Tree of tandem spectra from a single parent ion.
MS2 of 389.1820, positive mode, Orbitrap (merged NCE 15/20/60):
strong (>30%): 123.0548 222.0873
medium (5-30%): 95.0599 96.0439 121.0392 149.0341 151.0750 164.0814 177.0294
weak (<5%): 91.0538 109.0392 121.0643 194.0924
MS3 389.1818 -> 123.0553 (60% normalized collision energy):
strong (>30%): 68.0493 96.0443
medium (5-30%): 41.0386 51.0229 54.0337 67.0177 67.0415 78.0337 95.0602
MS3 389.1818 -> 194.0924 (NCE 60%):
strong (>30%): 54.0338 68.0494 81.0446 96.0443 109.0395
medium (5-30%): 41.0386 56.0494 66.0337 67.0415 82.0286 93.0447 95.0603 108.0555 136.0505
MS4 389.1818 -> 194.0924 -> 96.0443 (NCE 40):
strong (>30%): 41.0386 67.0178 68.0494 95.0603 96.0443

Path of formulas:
C19H25N4O5+ -(C13H18N2O4)-> C6H7N2O+
C19H25N4O5+ -(C10H13NO3)-> C9H12N3O2+ -(C4H6N2O)-> C5H6NO+
Adduct: [M+H]+
Formula: C19H24N4O5
Smiles: CCNC(=O)Nc1ccc(OCC(=O)NCc2cc(OC)cc(OC)c2)nc1
Name: N-[(3,5-DIMETHOXYPHENYL)METHYL]-2-({5-[(ETHYLCARBAMOYL)AMINO]PYRIDIN-2-YL}OXY)ACETAMIDE
